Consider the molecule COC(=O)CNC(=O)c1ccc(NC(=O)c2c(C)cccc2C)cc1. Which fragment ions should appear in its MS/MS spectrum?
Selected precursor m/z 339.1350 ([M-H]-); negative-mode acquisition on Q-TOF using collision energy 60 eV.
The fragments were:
mass/charge	RelativeIntensity
92.051	0.32
118.029	0.51
119.038	0.05
120.044	0.05
145.039	0.04
147.056	0.93
173.034	0.05
223.101	1.00
